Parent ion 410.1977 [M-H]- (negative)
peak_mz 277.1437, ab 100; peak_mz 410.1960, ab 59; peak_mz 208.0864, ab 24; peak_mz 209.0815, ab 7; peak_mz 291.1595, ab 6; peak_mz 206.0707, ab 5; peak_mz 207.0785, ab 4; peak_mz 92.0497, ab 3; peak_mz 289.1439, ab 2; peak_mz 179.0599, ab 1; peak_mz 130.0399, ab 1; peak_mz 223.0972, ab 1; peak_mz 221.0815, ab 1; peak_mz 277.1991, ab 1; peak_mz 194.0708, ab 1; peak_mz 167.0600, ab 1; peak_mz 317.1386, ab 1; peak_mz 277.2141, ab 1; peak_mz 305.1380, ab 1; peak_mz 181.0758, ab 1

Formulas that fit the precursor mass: C18H35Cl2N3O3 (-1.4 ppm), C25H25N5O (-2.3 ppm), C19H30ClN5O3 (+3.1 ppm); 35 CHNOPSFCl formulas within 5 ppm
Which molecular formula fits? C25H25N5O
Key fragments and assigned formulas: 291.1595 C18H19N4-, 277.1437 C17H17N4-, 209.0815 C12H9N4-, 208.0864 C13H10N3-, 206.0707 C13H8N3-
What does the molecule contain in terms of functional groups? amide; benzene ring; piperidine; pyrimidine
Structure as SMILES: O=C(Cn1cc(-c2ccccc2)c2ncnc(N3CCCCC3)c21)Nc1ccccc1
What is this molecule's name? N-PHENYL-2-[7-PHENYL-4-(PIPERIDIN-1-YL)-5H-PYRROLO[3,2-D]PYRIMIDIN-5-YL]ACETAMIDE
Instrument: Orbitrap ID-X
CE: stepped or merged NCE 20/45/60
